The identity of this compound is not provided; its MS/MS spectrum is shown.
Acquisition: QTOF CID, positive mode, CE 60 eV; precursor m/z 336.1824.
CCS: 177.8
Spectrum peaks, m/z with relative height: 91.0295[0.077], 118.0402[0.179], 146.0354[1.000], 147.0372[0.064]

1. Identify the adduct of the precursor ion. [M+H]+
2. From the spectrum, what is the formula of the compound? C19H21N5O
3. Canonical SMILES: c1(C(=O)N2CCC(N(C)c3ccccc3)CC2)cnn2ccncc12
